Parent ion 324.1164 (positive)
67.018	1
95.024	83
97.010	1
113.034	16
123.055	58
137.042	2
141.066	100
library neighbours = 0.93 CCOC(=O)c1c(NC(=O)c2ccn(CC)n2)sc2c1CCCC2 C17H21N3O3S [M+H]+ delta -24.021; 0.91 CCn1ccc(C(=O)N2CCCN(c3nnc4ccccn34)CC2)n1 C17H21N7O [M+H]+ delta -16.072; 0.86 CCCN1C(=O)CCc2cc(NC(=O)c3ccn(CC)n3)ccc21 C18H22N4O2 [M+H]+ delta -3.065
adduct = [M+H]+
formula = C18H17N3OS
rdbe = 12
groups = amide; benzene ring; pyrazole
smiles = CCn1ccc(C(=O)Nc2ccccc2Sc2ccccc2)n1
instrument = Orbitrap ID-X
collision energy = 60% (normalized)
